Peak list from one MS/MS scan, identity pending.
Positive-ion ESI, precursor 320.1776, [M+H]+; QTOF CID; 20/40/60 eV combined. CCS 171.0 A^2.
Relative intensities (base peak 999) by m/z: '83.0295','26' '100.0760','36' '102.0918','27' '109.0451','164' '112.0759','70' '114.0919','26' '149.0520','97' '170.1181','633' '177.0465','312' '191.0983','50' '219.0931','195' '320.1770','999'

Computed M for [M+H]+: 320.1776 - 1.0073 = 319.1703
Only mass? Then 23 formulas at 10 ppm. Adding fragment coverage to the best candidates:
C18H26NO2P +0.7 ppm, 88%
C8H24F2N7O2P +1.9 ppm, 78%
C17H22FN3O2 +2.3 ppm, 100%
C12H25N5O3S +7.9 ppm, 69%
A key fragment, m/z 109.0451, matches C7H6F+ derived from C17H22FN3O2 and has no counterpart in C18H26NO2P.
Highest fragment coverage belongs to C17H22FN3O2, which deviates by +2.3 ppm and has RDBE 8.
Subformula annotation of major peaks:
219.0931 C12H12FN2O+, loss of C5H11NO
191.0983 C11H12FN2+, loss of C6H11NO2
177.0465 C9H6FN2O+, loss of C8H17NO
149.0520 C8H6FN2+, loss of C9H17NO2
112.0759 C6H10NO+, loss of C11H13FN2O
109.0451 C7H6F+, loss of C10H17N3O2; fluorobenzyl
100.0760 C5H10NO+, loss of C12H13FN2O; methylene-morpholinium
Possible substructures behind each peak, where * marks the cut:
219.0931 *CCCc1nc(-c2ccc(C)c(F)c2)no1
177.0465 *c1nc(-c2ccc(C)c(F)c2)no1
112.0759 *CN1CCOC(C)C1
109.0451 *c1ccc(C)c(F)c1
Output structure Cc1ccc(-c2noc(CCCN3CCOC(C)C3)n2)cc1F, formula C17H22FN3O2.
